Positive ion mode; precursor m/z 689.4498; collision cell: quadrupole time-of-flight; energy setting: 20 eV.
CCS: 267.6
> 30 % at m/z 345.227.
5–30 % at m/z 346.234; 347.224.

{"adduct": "[2M+H]+", "neutral_mass": "344.2212", "formula": "C19H28N4O2"}
